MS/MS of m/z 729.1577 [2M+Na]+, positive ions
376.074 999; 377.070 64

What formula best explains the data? C15H16FN3O4S
Assign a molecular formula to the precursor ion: C30H32F2N6NaO8S2+
Instrument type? Bruker timsTOF Pro 2
Energy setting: 20 eV
CCS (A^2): 269.7
